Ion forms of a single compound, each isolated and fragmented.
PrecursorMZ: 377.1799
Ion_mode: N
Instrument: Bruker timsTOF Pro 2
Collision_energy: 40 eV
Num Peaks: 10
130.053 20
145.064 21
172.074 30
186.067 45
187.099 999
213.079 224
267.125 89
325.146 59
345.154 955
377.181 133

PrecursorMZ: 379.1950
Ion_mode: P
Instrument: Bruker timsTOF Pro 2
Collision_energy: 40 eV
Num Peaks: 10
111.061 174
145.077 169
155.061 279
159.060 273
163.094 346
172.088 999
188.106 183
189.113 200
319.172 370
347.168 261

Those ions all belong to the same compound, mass 378.1872 from 377.1799 as [M-H]-, 378.1877 from 379.1950 as [M+H]+.
Formula	C19H24F2N4O2
Fragments	from the [M+H]+ precursor, 347.168 C18H21F2N4O+, 319.172 C17H21F2N4+, 189.113 C10H13N4+, 188.106 C12H14NO+, 163.094 C8H13F2O+
Smiles	COC1(C(=O)Nc2cccc(Nc3cnn(C)c3)c2)CCC(C(F)F)CC1
